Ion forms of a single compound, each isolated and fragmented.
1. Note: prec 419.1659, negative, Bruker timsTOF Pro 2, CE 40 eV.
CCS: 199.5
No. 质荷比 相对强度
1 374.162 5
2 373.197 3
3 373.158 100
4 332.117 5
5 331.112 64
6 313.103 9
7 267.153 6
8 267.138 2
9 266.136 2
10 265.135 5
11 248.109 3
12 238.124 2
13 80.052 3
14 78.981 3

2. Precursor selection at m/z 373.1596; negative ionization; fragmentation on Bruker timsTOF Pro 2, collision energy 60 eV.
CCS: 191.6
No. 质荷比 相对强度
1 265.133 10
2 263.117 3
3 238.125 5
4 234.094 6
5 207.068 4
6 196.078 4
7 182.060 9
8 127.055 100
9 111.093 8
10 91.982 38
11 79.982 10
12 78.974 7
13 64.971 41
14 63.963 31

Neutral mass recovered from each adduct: 374.1677 from 419.1659 as [M+HCOO]-, 374.1669 from 373.1596 as [M-H]-.
Q: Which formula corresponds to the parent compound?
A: C20H26N2O3S
Q: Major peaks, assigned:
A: from the [M+HCOO]- precursor, 373.158 C20H25N2O3S-, 331.112 C17H19N2O3S-, 313.103 C17H17N2O2S-, 265.135 C17H17N2O-, 80.052 C5H6N-
Q: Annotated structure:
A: CC(C)S(=O)(=O)NCC1CCCN(C(=O)c2cccc3ccccc23)C1
